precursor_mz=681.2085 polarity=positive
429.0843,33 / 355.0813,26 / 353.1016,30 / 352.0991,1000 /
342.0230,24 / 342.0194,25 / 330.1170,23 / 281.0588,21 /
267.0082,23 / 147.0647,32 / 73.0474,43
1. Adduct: [2M+Na]+
2. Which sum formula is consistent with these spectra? C13H14F3N5O2
3. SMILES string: COC1CN(C(=O)c2c[nH]c(C(F)(F)F)c2)CC1c1c[nH]nn1
4. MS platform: Bruker timsTOF Pro 2
5. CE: 20/40/60 eV combined
